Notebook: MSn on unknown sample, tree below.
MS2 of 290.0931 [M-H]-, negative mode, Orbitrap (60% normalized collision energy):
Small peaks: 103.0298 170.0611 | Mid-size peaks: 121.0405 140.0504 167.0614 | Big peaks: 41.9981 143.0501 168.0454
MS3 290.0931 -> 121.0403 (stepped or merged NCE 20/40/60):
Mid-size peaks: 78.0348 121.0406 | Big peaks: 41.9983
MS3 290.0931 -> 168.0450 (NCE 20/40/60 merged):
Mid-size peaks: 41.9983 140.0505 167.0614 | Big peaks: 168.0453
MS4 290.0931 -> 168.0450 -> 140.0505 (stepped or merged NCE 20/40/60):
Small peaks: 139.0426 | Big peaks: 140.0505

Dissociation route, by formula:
C17H12N3O2- -(C11H7NO)-> C6H5N2O-
C17H12N3O2- -(C6H6N2O)-> C11H6NO- -(CO)-> C10H6N-
FORMULA: C17H13N3O2
CLASS: Benzenoids > Naphthalenes > Naphthols and derivatives
SMILES: O=C(NN=Cc1c(O)ccc2ccccc12)c1ccncc1
